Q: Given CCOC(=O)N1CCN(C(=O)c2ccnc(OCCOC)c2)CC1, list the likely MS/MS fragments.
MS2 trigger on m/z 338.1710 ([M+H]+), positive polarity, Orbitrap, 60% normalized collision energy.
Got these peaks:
{56.0494, 8%}  {59.0491, 71%}  {67.0178, 4%}  {70.0287, 6%}  {85.0760, 3%}  {87.0552, 3%}  {91.0542, 3%}  {94.0287, 45%}  {122.0237, 100%}  {122.0601, 8%}
{148.0393, 5%}  {165.0661, 11%}  {191.0817, 5%}  {201.1026, 3%}  {208.1086, 3%}  {234.1243, 15%}
